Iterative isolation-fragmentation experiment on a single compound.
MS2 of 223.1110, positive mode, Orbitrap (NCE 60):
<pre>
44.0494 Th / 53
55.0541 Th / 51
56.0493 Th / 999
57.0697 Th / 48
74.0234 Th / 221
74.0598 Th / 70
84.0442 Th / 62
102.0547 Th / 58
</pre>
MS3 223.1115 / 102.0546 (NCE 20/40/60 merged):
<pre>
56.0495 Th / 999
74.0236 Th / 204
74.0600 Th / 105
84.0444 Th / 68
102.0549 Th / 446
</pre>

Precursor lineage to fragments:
C8H19N2O3S+, minus C4H11NOS gives C4H8NO2+
Q: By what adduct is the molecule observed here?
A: [M+H]+
Q: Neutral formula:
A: C8H18N2O3S
Q: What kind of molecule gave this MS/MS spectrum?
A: Carboxylic acids and derivatives / Amino acids, peptides, and analogues
Q: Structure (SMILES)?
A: CCCCS(=N)(=O)CCC(N)C(=O)O
